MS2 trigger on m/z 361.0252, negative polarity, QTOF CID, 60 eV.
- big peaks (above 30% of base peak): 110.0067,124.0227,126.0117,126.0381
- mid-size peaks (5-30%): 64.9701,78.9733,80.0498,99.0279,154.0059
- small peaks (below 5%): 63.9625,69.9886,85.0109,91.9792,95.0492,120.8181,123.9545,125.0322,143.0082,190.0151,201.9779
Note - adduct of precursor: [M-H]-. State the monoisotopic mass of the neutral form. 362.0326. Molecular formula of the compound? C14H16ClFN2O2S2. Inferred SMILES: O=S(=O)(Cc1cc(Cl)ccc1F)NCCc1ncc(CC)s1. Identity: 1-(5-chloro-2-fluorophenyl)-N-[2-(5-ethyl-1,3-thiazol-2-yl)ethyl]methanesulfonamide.
